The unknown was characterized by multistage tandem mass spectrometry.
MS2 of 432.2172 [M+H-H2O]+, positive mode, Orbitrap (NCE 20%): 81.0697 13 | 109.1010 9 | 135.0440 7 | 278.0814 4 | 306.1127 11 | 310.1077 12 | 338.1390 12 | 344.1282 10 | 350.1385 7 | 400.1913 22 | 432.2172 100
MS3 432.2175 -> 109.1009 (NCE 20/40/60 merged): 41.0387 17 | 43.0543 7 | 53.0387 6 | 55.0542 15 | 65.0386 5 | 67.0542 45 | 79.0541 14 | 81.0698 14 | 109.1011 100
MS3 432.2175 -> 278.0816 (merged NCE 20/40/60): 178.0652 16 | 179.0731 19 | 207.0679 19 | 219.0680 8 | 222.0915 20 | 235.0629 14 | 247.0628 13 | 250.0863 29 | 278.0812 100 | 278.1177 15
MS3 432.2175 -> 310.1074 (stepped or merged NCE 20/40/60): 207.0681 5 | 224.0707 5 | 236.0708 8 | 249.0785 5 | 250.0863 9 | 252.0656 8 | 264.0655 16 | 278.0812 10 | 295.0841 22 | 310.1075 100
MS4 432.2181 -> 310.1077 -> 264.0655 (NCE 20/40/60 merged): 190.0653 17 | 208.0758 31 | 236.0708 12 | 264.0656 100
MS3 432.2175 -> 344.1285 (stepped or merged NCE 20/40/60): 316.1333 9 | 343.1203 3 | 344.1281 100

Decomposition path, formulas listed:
C27H30NO4+ -(C19H17NO4)-> C8H13+
C27H30NO4+ -(C10H18O)-> C17H12NO3+
C27H30NO4+ -(C9H14)-> C18H16NO4+ -(C2H6O)-> C16H10NO3+
C27H30NO4+ -(C5H12O)-> C22H18NO3+
Which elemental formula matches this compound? C27H31NO5. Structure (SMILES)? COc1ccc(C2(O)c3c(ccc4c3OC(C)(CCC=C(C)C)C=C4)NC(=O)C2OC)cc1.
